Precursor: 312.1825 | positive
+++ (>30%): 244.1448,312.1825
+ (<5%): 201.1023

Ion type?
[M+H]+
Possible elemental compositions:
C14H22FN5O2 (-1.7 ppm), C17H21N5O (+2.0 ppm), C17H29NS2 (+3.5 ppm), C9H25N7O3S (+4.1 ppm); 10 CHNOPSFCl formulas within 5 ppm
What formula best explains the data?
C17H21N5O
Determine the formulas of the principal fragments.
244.1448 C14H18N3O+
Structure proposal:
O=c1[nH]c2ccccc2n1C1CCN(CCn2cccn2)CC1
MS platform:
Orbitrap ID-X
Which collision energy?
NCE 20
